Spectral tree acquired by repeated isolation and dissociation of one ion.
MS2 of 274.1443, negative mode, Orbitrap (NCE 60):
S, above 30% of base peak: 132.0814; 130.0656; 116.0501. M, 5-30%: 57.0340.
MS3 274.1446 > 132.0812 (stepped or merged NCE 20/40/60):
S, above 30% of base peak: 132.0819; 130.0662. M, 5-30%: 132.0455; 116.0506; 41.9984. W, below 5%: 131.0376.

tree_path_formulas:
C16H20NO3- -(C7H10O3)-> C9H10N-
How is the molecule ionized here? [M-H]-
Which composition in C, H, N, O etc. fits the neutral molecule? C16H21NO3
What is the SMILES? OC(=O)CC1CN(C(=O)CC(C)(C)C)c2ccccc21
